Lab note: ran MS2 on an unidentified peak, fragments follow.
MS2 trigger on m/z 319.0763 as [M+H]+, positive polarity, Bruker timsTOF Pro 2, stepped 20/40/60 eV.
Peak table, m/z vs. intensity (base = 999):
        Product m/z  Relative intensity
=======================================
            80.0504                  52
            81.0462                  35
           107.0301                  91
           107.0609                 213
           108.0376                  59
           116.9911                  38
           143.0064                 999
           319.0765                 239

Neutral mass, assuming [M+H]+: 319.0763 - 1.0073 = 318.0690 Da.
Mass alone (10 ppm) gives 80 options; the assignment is C15H12ClFN4O, error +2.1 ppm, RDBE 11.
Here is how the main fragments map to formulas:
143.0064 C7H5ClF+, loss of C8H8N4O
108.0376 C7H5F+, loss of C8H8ClN4O
107.0609 C6H7N2+, loss of C9H6ClFN2O
107.0301 C7H4F+, loss of C8H9ClN4O
Rough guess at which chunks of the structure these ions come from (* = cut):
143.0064 *Cc1ccc(F)c(Cl)c1
108.0376 *Cc1ccc(F)c(*)c1
107.0609 *C1(n2cccn2)CC1
107.0301 *Cc1ccc(F)c(*)c1
Name: 3-[(3-chloro-4-fluorophenyl)methyl]-5-[1-(1H-pyrazol-1-yl)cyclopropyl]-1,2,4-oxadiazole; Formula: C15H12ClFN4O; SMILES: Fc1ccc(Cc2noc(C3(n4cccn4)CC3)n2)cc1Cl
